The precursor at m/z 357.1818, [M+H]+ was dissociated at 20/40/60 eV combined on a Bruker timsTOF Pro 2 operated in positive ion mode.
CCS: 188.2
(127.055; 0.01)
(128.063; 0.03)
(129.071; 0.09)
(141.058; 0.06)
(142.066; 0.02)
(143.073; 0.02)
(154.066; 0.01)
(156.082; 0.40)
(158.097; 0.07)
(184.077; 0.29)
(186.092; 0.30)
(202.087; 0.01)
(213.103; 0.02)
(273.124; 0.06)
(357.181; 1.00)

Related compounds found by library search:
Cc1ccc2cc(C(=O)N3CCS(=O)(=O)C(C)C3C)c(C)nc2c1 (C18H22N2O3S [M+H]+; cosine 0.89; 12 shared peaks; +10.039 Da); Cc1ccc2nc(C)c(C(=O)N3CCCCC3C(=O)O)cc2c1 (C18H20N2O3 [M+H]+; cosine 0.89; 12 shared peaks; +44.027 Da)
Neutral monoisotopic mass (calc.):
356.1736
Based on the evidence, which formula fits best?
C20H24N2O4
Fragment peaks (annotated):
186.092 C12H12NO+, 184.077 C12H10NO+, 156.082 C11H10N+
Elucidated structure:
C(CN(C(=O)c1cc2cc(C)ccc2nc1C)C1CCOCC1)C(=O)O
